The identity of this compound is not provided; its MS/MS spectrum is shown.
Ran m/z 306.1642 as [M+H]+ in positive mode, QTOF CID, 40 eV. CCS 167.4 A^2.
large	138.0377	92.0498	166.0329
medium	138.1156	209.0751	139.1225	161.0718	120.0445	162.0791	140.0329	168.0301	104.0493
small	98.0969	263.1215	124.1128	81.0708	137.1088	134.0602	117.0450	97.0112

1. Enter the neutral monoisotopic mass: 305.1562
2. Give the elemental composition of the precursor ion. C16H24N3OS+
3. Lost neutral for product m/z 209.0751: C6H11N
4. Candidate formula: C16H23N3OS
5. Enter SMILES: CSCc1cccnc1C(=O)N1CCN2CCCCC2C1
